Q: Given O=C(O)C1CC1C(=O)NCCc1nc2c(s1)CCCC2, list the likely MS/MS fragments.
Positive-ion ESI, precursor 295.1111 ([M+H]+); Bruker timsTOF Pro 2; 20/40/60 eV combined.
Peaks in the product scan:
77.0388 (4), 79.0543 (8), 113.0236 (6), 113.0422 (3), 138.0377 (16), 154.0690 (9), 166.0692 (100), 168.0659 (6), 183.0957 (6), 277.1010 (17), 295.1117 (35)
CCS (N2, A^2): 164.5
